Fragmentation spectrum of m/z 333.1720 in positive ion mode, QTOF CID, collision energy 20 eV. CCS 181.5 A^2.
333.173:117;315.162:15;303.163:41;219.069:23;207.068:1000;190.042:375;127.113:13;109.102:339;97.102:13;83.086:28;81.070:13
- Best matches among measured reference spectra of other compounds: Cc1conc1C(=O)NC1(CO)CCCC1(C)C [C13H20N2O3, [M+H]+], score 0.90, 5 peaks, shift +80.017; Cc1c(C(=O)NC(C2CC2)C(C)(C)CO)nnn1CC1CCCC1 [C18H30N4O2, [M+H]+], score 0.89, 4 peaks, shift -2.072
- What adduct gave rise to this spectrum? [M+H]+
- So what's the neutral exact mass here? 332.1649
- Top-ranked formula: C17H21FN4O2
- What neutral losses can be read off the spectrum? CH2O (formaldehyde) to 303.163
- SMILES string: CC(C)(CO)C(NC(=O)c1cnn(-c2ccc(F)cc2)n1)C1CC1
- Which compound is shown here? N-(1-cyclopropyl-3-hydroxy-2,2-dimethylpropyl)-2-(4-fluorophenyl)-2H-1,2,3-triazole-4-carboxamide
